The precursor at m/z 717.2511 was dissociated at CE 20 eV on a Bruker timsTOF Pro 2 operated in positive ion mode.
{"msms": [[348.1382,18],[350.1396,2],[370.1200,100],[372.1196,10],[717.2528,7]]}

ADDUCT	[2M+Na]+
NEUTRAL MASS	347.1304
FORMULA	C17H21N3O3S
